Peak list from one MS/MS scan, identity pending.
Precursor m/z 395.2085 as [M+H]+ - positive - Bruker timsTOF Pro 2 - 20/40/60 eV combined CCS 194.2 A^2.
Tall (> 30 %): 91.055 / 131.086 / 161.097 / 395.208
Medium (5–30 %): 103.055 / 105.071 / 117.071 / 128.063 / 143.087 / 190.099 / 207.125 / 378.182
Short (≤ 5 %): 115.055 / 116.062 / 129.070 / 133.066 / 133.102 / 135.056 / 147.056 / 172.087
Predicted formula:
C22H26N4O3
Can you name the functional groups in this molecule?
amide; aniline nitrogen; benzene ring; pyridine; piperazine
SMILES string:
c1ccnc(N2CCN(C(=O)C3(c4ccccc4)CCOCC3)CC2)c1C(N)=O
